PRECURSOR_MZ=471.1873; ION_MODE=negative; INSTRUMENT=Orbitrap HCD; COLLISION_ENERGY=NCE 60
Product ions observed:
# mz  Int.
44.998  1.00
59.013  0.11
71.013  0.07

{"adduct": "[M+HCOO]-", "candidate_formulas": "C23H33ClFO2P (+0.1 ppm), C21H30O9 (+0.3 ppm), C18H36ClN2O3PS (+4.3 ppm); 76 CHNOPSFCl formulas within 5 ppm", "formula": "C21H30O9", "class": "Terpene lactones", "smiles": "C=C1C(=O)OC2C1CCC(C)(O)C1CC(OC3OC(CO)C(O)C(O)C3O)C(=C)C21", "reported_from": "Ixeris repens, Taraxacum platycarpum, Taraxacum officinale and 5 more"}
